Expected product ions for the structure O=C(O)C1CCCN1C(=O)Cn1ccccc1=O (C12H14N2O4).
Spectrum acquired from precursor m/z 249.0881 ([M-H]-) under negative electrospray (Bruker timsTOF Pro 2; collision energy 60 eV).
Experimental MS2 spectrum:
92.9993 <3>
94.0310 <100>
107.0405 <3>
114.0566 <13>
117.0469 <3>
131.0389 <5>
145.0407 <8>
